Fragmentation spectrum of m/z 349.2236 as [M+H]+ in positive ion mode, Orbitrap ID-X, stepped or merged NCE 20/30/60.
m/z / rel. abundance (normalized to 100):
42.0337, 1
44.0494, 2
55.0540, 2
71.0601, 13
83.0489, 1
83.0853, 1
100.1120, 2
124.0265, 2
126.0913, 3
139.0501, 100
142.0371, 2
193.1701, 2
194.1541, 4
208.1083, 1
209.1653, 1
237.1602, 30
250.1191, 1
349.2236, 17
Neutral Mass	348.2161
Fragments	237.1602 C13H21N2O2+; 194.1541 C12H20NO+; 139.0501 C6H7N2O2+; 126.0913 C7H12NO+; 71.0601 C3H7N2+
Formula	C18H28N4O3
Groups	amide, methoxy, piperidine, pyrazole
Smiles	COc1nn(C)cc1C(=O)N1CCC(C(=O)N2CCCC(C)C2)CC1
